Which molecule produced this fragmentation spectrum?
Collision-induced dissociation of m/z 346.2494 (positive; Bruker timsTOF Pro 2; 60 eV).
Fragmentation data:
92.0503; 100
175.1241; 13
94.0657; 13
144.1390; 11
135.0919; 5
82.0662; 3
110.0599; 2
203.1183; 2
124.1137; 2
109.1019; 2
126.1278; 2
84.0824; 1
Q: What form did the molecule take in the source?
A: [M+H]+
Q: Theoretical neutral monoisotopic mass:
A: 345.2416
Q: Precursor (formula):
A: C20H32N3O2+
Q: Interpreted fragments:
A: 175.1241 C11H15N2+; 94.0657 C6H8N+; 92.0503 C6H6N+
Q: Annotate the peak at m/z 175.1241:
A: C11H15N2+
Q: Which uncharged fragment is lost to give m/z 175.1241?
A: C9H17NO2
Q: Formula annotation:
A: C20H31N3O2
Q: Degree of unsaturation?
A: 7
Q: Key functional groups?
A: amide, alcohol, tertiary amine, pyridine, piperidine
Q: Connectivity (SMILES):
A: CC(CO)C1CCN(C(=O)C2CCCN(Cc3cccnc3)C2)CC1
